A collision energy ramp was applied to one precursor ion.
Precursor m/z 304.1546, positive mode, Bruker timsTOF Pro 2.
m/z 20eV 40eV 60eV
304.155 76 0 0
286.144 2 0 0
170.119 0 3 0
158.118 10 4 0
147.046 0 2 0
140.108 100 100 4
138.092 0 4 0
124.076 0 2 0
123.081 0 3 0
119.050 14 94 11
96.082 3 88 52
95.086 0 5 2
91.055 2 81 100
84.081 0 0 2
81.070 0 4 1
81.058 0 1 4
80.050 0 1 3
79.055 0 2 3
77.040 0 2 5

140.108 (C8H14NO+) rules the low-energy spectrum, and 91.055 (C7H7+) rules the high-energy one.
- Precursor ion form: [M+H]+
- Neutral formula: C17H21NO4
- What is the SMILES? O=C(O)CCC1CCCN(C(=O)C2COc3ccccc32)C1
